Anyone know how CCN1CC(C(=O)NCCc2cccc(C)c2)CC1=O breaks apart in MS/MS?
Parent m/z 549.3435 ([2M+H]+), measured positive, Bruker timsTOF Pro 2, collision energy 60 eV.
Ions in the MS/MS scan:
mass | rel_int | ion
---: | ---: | ---:
84.0452 | 2 | C4H6NO+
91.0533 | 15 | C7H7+
100.0399 | 4 | C4H6NO2+
112.0749 | 16 | C6H10NO+
119.0852 | 100 | C9H11+
136.1132 | 6 | C9H14N+
218.1162 | 40 | C13H16NO2+
275.1758 | 4 | C16H23N2O2+
Collision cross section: 237.5
